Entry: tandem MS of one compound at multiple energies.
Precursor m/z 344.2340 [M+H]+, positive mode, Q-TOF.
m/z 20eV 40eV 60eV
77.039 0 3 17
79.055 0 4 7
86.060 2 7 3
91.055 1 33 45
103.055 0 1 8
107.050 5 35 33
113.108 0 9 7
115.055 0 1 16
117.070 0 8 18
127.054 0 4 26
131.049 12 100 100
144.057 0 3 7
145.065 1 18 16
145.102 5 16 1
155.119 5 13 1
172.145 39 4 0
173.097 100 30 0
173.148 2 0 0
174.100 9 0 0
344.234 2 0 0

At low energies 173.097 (C12H13O+) dominates the spectrum; 131.049 (C9H7O+) does so at high energies.
fragments: 173.097 C12H13O+, 172.145 C8H18N3O+, 155.119 C8H15N2O+, 145.102 C11H13+, 145.065 C10H9O+, 131.049 C9H7O+, 127.054 C10H7+, 117.070 C9H9+
formula: C20H29N3O2
smiles: CC(=O)N1CCN(CCNC2CC3(CCC3)Oc3ccccc32)CC1
